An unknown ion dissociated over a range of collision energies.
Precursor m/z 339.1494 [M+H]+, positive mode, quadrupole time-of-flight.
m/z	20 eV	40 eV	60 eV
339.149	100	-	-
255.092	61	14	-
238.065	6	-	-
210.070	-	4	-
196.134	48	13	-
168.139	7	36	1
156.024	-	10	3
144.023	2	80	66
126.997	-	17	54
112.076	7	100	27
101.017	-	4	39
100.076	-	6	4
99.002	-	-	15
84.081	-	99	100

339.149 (C15H23N4O3S+) rules the low-energy spectrum, and 84.081 (C5H10N+) rules the high-energy one.
{"formula": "C15H22N4O3S", "smiles": "CC(C)(C)C(=O)N1CCCC(C(=O)Nc2ncc(C(N)=O)s2)C1"}
